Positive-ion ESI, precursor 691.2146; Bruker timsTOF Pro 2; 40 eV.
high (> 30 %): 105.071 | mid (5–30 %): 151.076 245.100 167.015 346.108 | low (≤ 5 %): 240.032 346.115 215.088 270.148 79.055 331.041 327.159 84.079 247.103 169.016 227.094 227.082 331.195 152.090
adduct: [2M+H]+
neutral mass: 345.1035
formula: C18H19NO4S
fragments: 240.032 C10H10NO4S+, 167.015 C8H7O2S+, 105.071 C8H9+
smiles: Cc1ccc(CN(CC(=O)O)C(=O)c2cc3c(s2)CCOC3)cc1
